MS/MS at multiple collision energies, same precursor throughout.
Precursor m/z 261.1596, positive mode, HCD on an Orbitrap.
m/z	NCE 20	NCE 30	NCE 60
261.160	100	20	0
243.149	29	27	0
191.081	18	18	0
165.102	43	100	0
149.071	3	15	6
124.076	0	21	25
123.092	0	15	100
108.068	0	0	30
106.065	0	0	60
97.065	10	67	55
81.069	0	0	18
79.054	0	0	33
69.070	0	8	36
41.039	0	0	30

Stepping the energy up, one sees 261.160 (C15H21N2O2+) lose its lead to 123.092 (C7H11N2+).
Identify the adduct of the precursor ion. [M+H]+. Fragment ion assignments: 243.149 C15H19N2O+, 191.081 C10H11N2O2+, 165.102 C9H13N2O+, 149.071 C8H9N2O+, 123.092 C7H11N2+, 106.065 C7H8N+, 97.065 C6H9O+, 81.069 C6H9+. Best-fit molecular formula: C15H20N2O2. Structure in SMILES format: CC(=O)Nc1cccc(NC(=O)C2CC2(C)C)c1C.
